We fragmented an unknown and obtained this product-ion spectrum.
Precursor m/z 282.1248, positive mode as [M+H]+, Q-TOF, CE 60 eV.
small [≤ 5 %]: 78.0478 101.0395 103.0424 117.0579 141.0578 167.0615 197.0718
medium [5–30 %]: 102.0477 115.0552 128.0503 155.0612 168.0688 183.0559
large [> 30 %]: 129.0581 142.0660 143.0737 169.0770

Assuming [M+H]+, subtracting the adduct gives 282.1248 - 1.0073 = 281.1175 Da for the neutral.
The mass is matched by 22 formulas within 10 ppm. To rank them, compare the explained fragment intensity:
C16H15N3O2 +3.9 ppm, 100%
C9H12FN9O +9.4 ppm, 100%
C11H13F2N7 -9.0 ppm, 94%
C7H17FN7O2P +3.5 ppm, 90%
Tied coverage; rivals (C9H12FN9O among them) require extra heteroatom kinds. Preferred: C16H15N3O2, +3.9 ppm, RDBE 11.
Interpretation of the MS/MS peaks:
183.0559 C11H7N2O+, loss of C5H9NO
169.0770 C11H9N2+, loss of C5H7NO2
168.0688 C11H8N2+, loss of C5H8NO2
155.0612 C10H7N2+, loss of C6H9NO2
129.0581 C9H7N+, loss of C7H9N2O2
128.0503 C9H6N+, loss of C7H10N2O2
The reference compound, Cc1noc(C)c1N(C)C(=O)c1ccc2ncccc2c1, has the formula C16H15N3O2.
